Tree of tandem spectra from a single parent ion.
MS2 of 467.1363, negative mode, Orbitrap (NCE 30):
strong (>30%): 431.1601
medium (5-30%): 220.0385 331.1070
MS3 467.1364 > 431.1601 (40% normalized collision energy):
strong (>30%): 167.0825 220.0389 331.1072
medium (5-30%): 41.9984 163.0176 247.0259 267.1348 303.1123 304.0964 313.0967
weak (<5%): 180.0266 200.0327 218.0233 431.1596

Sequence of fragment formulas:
C20H24ClF4N2O4- -(ClH)-> C20H23F4N2O4-
{"adduct": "[M+Cl]-", "formula": "C20H24F4N2O4", "smiles": "N(CC(=O)c1ccc(F)c(C(F)(F)F)c1)C(=O)C1CCN(C(=O)OC(C)(C)C)CC1"}
